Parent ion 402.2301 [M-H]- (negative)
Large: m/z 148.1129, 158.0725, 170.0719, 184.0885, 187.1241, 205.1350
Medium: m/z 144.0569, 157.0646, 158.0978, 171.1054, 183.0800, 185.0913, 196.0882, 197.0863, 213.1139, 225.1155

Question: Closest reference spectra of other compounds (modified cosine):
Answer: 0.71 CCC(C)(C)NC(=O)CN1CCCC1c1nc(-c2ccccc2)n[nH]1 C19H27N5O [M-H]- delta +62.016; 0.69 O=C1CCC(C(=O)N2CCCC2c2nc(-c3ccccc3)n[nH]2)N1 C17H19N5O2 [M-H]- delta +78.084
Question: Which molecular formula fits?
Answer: C24H29N5O
Question: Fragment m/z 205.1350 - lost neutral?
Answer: C12H11N3
Question: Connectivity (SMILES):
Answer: CCc1cccc(CC)c1NC(=O)CN1CCCC1c1nc(-c2ccccc2)n[nH]1
Question: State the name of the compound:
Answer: N-(2,6-diethylphenyl)-2-[2-(3-phenyl-1H-1,2,4-triazol-5-yl)pyrrolidin-1-yl]acetamide
Question: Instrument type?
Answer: Bruker timsTOF Pro 2
Question: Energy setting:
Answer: 60 eV
Question: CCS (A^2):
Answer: 201.6
